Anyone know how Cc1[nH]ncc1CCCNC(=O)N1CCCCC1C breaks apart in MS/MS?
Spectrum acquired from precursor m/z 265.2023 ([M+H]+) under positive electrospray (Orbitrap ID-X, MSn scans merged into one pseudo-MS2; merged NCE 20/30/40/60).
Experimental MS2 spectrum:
Peak	mass	I
1	55.0541	52
2	83.0854	12
3	95.0602	8
4	98.0963	11
5	100.1119	100
6	126.0911	70
7	166.0975	3
8	265.2025	11
